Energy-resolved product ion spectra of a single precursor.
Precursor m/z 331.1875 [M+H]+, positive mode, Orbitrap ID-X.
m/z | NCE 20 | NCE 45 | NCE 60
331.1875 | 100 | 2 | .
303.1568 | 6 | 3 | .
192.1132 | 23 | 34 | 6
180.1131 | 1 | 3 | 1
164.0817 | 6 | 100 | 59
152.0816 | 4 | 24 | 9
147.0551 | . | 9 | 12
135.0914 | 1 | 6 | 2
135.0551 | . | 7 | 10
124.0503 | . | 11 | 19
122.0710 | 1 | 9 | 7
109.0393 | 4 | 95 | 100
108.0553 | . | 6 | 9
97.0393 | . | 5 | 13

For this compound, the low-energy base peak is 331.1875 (C16H23N6O2+) and the high-energy base peak is 109.0393 (C5H5N2O+).
Question: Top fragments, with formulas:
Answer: 192.1132 C10H14N3O+; 164.0817 C8H10N3O+; 152.0816 C7H10N3O+; 147.0551 C8H7N2O+; 124.0503 C5H6N3O+; 109.0393 C5H5N2O+; 97.0393 C4H5N2O+
Question: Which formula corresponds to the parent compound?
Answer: C16H22N6O2
Question: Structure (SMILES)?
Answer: CCOc1nccnc1N1CCC(N(C)C(=O)c2ccnn2C)C1
Question: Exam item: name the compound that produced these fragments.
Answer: N~5~-[1-(3-ETHOXY-2-PYRAZINYL)TETRAHYDRO-1H-PYRROL-3-YL]-N~5~,1-DIMETHYL-1H-PYRAZOLE-5-CARBOXAMIDE
